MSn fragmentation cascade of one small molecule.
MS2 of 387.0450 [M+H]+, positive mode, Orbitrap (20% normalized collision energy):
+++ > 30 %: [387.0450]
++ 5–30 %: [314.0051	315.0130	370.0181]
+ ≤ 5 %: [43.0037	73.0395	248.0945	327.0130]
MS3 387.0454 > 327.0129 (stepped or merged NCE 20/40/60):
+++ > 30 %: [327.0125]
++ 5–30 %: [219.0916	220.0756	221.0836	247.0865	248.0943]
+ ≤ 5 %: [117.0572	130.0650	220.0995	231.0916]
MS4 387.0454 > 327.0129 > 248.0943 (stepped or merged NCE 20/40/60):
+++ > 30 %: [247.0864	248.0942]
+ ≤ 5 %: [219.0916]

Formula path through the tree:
C17H16BrN4O2+ -(CH4N2O)-> C16H12BrN2O+ -(Br)-> C16H12N2O+
Q: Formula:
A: C17H15BrN4O2
Q: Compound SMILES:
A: c1(-c2cc(Br)ccc2OCC(=O)NN)ccnn1-c1ccccc1
